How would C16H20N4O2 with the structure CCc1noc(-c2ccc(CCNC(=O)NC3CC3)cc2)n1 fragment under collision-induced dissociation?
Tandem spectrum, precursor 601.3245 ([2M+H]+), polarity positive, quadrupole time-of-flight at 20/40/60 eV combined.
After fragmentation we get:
244.1078:17 254.0911:3 261.1134:8 301.1671:100
Ion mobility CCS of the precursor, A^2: 234.5
